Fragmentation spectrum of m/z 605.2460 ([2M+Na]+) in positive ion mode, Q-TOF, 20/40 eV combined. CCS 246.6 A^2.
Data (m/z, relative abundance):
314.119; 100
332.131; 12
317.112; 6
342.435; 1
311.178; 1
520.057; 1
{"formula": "C16H21NO2S", "fragments": "314.119 C16H21NNaO2S+"}
